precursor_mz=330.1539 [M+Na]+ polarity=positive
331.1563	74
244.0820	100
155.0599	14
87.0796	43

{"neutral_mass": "307.1644", "candidate_formulas": "C14H21N5O3 (+0.8 ppm), C14H29NO2S2 (+2.3 ppm), C9H22ClN9O (+3.6 ppm), C12H26N3O4P (-4.6 ppm); 14 CHNOPSFCl formulas within 10 ppm", "formula": "C14H21N5O3", "fragments": "244.0820 C11H10N5O2+; 87.0796 C5H11O+", "name": "3-(2-methoxybutan-2-yl)-5-[1-(oxan-4-yl)-1H-1,2,3-triazol-4-yl]-1,2,4-oxadiazole", "smiles": "CCC(C)(OC)c1noc(-c2cn(C3CCOCC3)nn2)n1", "instrument": "Bruker timsTOF Pro 2", "collision_energy": "stepped 20/40/60 eV", "ccs": "187.1"}
